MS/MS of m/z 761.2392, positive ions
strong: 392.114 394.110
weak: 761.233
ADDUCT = [2M+Na]+
NEUTRAL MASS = 369.1244
FORMULA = C20H20ClN3O2
RDBE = 12
INSTRUMENT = Bruker timsTOF Pro 2
COLLISION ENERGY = stepped 20/40/60 eV
CCS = 267.9
